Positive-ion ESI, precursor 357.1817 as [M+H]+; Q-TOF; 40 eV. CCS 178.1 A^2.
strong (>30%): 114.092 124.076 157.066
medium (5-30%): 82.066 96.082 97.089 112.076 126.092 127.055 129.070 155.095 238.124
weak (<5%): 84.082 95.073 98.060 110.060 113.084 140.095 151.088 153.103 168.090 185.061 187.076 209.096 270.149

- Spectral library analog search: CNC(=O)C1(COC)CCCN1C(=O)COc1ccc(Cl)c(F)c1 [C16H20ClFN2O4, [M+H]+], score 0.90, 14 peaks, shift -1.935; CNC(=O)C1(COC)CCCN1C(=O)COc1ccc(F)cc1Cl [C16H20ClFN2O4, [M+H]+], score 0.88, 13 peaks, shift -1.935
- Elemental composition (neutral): C20H24N2O4
- Formula, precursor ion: C20H25N2O4+
- Key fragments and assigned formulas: 157.066 C11H9O+; 155.095 C8H13NO2+; 129.070 C10H9+; 126.092 C7H12NO+; 124.076 C7H10NO+; 114.092 C6H12NO+; 112.076 C6H10NO+; 97.089 C6H11N+
- What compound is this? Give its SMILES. CNC(=O)C1(COC)CCCN1C(=O)COc1cccc2ccccc12
